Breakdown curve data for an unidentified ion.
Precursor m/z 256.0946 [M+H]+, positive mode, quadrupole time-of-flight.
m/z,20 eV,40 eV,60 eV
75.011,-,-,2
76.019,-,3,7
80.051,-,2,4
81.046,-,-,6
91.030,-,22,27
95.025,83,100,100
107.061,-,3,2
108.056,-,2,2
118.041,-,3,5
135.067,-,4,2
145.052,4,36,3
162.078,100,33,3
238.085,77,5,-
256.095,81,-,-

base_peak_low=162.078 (C7H8N5+); base_peak_high=95.025 (C4H3N2O+)
1. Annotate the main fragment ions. 238.085 C11H8N7+, 162.078 C7H8N5+, 145.052 C7H5N4+, 95.025 C4H3N2O+, 91.030 C5H3N2+
2. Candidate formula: C11H9N7O
3. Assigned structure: O=C(Nc1ccc(-n2cncn2)cn1)c1cc[nH]n1
